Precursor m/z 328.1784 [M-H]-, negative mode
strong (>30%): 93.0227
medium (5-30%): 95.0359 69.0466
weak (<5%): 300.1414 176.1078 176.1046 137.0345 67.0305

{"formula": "C17H23N5O2", "rdbe": "9", "smiles": "CCn1cnnc1CNC(=O)c1ccnc(OC2CCCCC2)c1", "instrument": "Bruker timsTOF Pro 2", "collision_energy": "60 eV", "ccs": "191.6"}
